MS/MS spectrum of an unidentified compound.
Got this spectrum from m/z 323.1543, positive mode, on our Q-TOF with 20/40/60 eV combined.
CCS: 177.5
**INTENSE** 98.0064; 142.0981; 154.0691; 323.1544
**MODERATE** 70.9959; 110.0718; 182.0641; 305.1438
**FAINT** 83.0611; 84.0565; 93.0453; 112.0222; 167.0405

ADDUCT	[M+H]+
FORMULA	C15H22N4O2S
SMILES	C(Cn1ccc(NC(=O)Cc2csc(C(C)(C)C)n2)n1)OC
